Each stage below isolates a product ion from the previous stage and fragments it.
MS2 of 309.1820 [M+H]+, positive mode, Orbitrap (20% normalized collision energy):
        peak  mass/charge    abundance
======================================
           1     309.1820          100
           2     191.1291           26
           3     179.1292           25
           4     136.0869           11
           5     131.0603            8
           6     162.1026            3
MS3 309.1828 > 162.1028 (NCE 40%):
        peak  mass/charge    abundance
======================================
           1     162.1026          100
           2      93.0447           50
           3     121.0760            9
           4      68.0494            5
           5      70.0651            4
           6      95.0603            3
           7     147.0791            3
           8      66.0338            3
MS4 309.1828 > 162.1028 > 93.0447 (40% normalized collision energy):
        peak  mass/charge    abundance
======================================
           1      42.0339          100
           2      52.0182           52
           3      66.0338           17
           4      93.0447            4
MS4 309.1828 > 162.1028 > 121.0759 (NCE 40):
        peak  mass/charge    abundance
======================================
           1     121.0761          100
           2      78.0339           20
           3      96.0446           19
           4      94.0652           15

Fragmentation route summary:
C17H21N6+ -(C8H9N3)-> C9H12N3+ -(C4H7N)-> C5H5N2+
C17H21N6+ -(C8H9N3)-> C9H12N3+ -(C2H3N)-> C7H9N2+
FORMULA: C17H20N6
SMILES: Cc1nccc(N2CCN(Cc3nc4ccccc4[nH]3)CC2)n1
